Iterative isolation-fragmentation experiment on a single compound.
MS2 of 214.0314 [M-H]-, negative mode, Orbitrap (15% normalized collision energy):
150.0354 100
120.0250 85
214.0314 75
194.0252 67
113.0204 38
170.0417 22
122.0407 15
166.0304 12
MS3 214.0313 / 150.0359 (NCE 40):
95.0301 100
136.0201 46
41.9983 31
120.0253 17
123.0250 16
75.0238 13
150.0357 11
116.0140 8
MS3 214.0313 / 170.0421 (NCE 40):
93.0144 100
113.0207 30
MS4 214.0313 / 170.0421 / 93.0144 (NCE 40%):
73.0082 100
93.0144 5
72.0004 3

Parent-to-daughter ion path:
C9H6F2NO3-, minus CHFO2 gives C8H5FNO-
C9H6F2NO3-, minus CO2 gives C8H6F2NO-, minus C2H4FNO gives C6H2F-
Q: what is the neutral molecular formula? C9H7F2NO3. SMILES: O=C(O)CNC(=O)c1ccc(F)cc1F.
